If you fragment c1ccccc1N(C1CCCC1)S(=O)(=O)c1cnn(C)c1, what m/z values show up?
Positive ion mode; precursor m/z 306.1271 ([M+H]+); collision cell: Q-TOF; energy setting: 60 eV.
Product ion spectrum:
M/Z|rel. int.|Annotation
77.040|7.4|C6H5+
81.046|54.1|C4H5N2+
82.054|76.7|C4H6N2+
92.051|21.4|C6H6N+
93.059|100.0|C6H7N+
104.050|7.9|C7H6N+
105.071|5.8|
115.055|8.4|C9H7+
117.058|27.9|C8H7N+
118.066|17.8|C8H8N+
130.066|8.4|C9H8N+
132.081|58.5|C9H10N+
CCS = 241.7
